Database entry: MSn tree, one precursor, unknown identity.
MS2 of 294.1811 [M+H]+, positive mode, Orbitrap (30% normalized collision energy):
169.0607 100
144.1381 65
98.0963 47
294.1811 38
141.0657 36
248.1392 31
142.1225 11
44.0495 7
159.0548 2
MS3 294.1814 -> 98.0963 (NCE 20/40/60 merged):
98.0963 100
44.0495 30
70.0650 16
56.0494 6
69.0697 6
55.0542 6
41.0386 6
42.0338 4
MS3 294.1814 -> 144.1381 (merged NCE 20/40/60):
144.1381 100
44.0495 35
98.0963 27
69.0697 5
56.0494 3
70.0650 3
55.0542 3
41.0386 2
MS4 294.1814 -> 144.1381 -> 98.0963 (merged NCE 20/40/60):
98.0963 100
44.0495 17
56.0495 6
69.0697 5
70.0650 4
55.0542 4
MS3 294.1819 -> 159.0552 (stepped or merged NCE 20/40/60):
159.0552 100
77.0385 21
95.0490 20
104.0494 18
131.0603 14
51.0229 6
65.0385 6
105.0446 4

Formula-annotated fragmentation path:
C15H24N3O3+ -(C9H12N2O3)-> C6H12N+
C15H24N3O3+ -(C7H6N2O2)-> C8H18NO+ -(C2H6O)-> C6H12N+
{"formula": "C15H23N3O3", "smiles": "CCOCC1CCCN(C(=O)c2nc(C)c(C)[nH]c2=O)C1"}
